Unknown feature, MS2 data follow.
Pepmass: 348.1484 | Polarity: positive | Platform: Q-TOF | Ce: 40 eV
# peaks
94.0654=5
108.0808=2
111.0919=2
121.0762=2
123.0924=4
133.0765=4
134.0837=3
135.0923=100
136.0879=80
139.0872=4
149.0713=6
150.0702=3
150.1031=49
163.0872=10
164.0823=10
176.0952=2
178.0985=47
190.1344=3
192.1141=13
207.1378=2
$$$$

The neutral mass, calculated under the [M+H]+ assumption, is 348.1484 - 1.0073 = 347.1411 Da.
65 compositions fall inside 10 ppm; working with C18H22ClN3O2 (+3.1 ppm; RDBE 9).
Major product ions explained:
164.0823 C8H10N3O+, loss of C10H13ClO
163.0872 C9H11N2O+, loss of C9H12ClNO
150.1031 C8H12N3+, loss of C10H11ClO2
149.0713 C8H9N2O+, loss of C10H14ClNO
135.0923 C8H11N2+, loss of C10H12ClNO2
133.0765 C8H9N2+, loss of C10H14ClNO2
94.0654 C6H8N+, loss of C12H15ClN2O2
Structure: Cc1cc(Cl)ccc1OC(C)C(=O)NC1CCCc2nn(C)cc21 (C18H22ClN3O2).
